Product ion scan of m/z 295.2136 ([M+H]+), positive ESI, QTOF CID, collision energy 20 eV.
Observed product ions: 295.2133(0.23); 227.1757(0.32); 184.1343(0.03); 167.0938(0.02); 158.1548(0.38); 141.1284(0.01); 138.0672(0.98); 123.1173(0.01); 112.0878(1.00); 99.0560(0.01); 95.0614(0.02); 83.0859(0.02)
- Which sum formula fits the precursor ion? C15H27N4O2+
- Peak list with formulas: 158.1548 C9H20NO+, 138.0672 C6H8N3O+, 112.0878 C5H10N3+
- What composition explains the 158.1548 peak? C9H20NO+
- Loss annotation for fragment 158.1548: C6H7N3O
- What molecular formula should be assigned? C15H26N4O2
- Compound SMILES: CC(C)(C)C1OCCC1CNC(=O)NCCn1cccn1
